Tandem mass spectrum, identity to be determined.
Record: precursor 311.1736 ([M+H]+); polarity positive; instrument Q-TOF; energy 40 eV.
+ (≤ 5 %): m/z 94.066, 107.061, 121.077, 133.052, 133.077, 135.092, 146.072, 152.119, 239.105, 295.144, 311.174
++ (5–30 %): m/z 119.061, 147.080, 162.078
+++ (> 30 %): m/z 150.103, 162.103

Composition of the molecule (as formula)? C15H18N8. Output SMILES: CN(C)c1ncnc2c1CN(c1ncnc3c1cnn3C)CC2.
